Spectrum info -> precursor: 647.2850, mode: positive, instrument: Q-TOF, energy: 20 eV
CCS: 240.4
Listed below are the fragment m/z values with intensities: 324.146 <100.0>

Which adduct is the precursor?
[2M+H]+
Which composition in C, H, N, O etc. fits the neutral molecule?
C17H17N5O2
Elemental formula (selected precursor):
C34H35N10O4+
